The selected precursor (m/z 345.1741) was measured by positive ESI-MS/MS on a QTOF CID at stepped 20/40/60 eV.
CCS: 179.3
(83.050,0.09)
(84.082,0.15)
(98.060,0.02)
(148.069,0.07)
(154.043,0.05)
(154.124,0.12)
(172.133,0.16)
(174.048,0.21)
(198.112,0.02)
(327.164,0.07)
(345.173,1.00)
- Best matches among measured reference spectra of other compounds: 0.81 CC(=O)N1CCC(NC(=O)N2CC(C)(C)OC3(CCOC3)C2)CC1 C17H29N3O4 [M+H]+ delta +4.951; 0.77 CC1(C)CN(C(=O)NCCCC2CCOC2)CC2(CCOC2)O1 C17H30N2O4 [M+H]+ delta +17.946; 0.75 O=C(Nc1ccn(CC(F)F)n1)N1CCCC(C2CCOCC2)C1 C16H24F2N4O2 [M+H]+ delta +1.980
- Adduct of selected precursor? [M+H]+
- Neutral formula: C15H22F2N4O3
- Give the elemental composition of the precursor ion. C15H23F2N4O3+
- Connectivity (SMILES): CC1(C)CN(C(=O)Nc2ccn(CC(F)F)n2)CC2(CCOC2)O1
